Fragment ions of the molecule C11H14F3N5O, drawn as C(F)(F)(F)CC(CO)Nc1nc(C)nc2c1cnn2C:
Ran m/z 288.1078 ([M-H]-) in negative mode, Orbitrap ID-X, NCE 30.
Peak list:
+++ [> 30 %] at m/z 162.0779 [C7H8N5-].
++ [5–30 %] at m/z 198.0776, 218.0841 [C10H9FN5-], 228.0886 [C11H10N5O-].
